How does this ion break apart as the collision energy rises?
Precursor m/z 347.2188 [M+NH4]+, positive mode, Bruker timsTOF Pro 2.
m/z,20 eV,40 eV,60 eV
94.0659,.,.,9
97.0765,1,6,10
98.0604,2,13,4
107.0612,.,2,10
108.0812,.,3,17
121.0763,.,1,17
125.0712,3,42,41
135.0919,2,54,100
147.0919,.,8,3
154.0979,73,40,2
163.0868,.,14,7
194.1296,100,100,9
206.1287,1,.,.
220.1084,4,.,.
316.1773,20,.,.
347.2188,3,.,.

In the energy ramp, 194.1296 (C10H16N3O+) starts as the base peak and 135.0919 (C8H11N2+) ends as it.
fragments: 316.1773 C16H22N5O2+; 194.1296 C10H16N3O+; 163.0868 C9H11N2O+; 154.0979 C7H12N3O+; 135.0919 C8H11N2+; 125.0712 C6H9N2O+; 121.0763 C7H9N2+; 107.0612 C6H7N2+
formula: C17H23N5O2
name: N1-[3-(1H-1,3-benzodiazol-2-yl)propyl]piperidine-1,4-dicarboxamide
smiles: NC(=O)C1CCN(C(=O)NCCCc2nc3ccccc3[nH]2)CC1
